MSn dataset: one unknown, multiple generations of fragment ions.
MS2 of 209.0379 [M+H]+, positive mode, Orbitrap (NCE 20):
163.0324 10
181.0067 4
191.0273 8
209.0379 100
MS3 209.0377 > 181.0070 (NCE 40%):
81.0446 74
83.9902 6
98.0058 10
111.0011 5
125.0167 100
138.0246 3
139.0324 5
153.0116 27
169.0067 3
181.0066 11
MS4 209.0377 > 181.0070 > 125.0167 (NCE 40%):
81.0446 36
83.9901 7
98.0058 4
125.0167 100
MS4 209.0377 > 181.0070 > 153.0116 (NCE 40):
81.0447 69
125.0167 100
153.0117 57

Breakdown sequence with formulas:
C9H9N2O2S+ -(C2H4)-> C7H5N2O2S+ -(C2O2)-> C5H5N2S+
C9H9N2O2S+ -(C2H4)-> C7H5N2O2S+ -(CO)-> C6H5N2OS+
formula: C9H8N2O2S
smiles: s1ccn2c(C(=O)O)c(C3CC3)nc12
